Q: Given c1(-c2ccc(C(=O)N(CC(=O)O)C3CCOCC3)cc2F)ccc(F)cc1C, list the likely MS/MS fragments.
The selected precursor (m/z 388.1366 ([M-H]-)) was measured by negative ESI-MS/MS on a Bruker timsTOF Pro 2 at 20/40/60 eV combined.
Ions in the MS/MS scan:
Peak,Product m/z,Int.,ion
1,203.068,100,C13H9F2-
2,388.137,68,C21H20F2NO4-
3,183.062,41,C13H8F-
4,324.142,20,
5,260.090,18,C15H12F2NO-
6,344.148,17,C20H20F2NO2-
7,259.084,12,C14H13NO4-
8,163.055,6,C13H7-
9,314.136,5,C19H18F2NO-
10,342.132,5,C20H18F2NO2-
11,286.142,5,C18H18F2N-
12,294.130,5,C19H17FNO-
